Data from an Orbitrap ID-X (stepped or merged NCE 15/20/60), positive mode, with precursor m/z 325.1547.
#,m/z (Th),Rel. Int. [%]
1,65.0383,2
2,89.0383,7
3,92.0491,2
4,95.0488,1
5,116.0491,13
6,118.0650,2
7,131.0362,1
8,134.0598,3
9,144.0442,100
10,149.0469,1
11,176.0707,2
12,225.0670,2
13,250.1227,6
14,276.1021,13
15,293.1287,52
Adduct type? [M+H]+. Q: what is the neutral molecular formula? C19H20N2O3. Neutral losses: CH4O (methanol) to 293.1287. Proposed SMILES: c1ccc2[nH]c(C(=O)NCC(OC)c3cccc(OC)c3)cc2c1.
